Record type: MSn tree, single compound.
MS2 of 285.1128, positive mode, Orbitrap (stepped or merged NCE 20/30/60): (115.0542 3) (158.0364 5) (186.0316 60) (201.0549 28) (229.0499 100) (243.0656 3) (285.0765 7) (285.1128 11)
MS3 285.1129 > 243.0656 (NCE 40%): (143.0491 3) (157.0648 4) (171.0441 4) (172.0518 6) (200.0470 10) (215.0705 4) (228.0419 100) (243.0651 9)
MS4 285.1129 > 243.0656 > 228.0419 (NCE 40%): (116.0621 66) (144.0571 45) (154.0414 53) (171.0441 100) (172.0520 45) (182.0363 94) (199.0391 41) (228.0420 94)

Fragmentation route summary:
C17H17O4+ -(C3H6)-> C14H11O4+ -(CH3)-> C13H8O4+
adduct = [M+H]+
formula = C17H16O4
name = Swietenocoumarin B
smiles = COc1c2ccoc2c(CC=C(C)C)c2oc(=O)ccc12
